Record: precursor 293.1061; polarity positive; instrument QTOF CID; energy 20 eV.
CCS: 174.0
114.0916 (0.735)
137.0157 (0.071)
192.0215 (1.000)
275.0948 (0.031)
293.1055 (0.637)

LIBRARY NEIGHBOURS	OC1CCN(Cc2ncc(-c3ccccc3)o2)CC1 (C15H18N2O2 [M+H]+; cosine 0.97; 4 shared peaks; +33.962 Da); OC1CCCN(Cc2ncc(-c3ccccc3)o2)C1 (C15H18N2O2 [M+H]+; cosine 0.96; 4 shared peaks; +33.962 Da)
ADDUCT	[M+H]+
NEUTRAL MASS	292.0979
FORMULA	C15H17ClN2O2
FRAGMENTS	275.0948 C15H16ClN2O+, 192.0215 C10H7ClNO+, 114.0916 C6H12NO+
NEUTRAL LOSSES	H2O (water) to 275.0948
GROUPS	alcohol, tertiary amine, benzene ring, piperidine, aryl chloride
SMILES	OC1CCCN(Cc2ncc(-c3ccc(Cl)cc3)o2)C1
